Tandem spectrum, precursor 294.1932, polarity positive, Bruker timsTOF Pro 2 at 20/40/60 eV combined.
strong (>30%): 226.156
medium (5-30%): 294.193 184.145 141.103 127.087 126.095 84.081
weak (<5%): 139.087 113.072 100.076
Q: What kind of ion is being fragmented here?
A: [M+H]+
Q: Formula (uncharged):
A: C14H23N5O2
Q: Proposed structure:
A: CC(=O)N1CCCN(C(=O)NC(C)Cn2ccnc2)CC1
